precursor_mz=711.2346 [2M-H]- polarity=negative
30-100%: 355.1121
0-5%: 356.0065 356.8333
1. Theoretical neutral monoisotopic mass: 356.1206
2. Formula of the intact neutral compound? C16H21FN2O4S
3. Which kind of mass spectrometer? Bruker timsTOF Pro 2
4. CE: 20 eV
5. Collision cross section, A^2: 254.0
